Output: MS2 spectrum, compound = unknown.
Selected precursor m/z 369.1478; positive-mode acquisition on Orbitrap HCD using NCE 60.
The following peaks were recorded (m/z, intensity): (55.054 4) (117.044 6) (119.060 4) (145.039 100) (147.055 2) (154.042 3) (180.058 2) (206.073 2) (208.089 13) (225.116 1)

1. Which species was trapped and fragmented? [M+H]+
2. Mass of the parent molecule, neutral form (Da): 368.1404
3. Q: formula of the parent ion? C20H22ClN4O+
4. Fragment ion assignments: 208.089 C12H15ClN+, 145.039 C8H5N2O+, 119.060 C7H7N2+, 117.044 C7H5N2+, 55.054 C4H7+
5. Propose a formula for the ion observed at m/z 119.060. C7H7N2+
6. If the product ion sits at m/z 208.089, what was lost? C8H7N3O
7. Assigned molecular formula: C20H21ClN4O
8. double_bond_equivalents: 12
9. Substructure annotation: amide; aniline nitrogen; benzene ring; pyridine; pyrrolidine; aryl chloride
10. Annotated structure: Cc1ccc(Cl)cc1N1CCC(CNC(=O)c2c[nH]c3ncccc23)C1
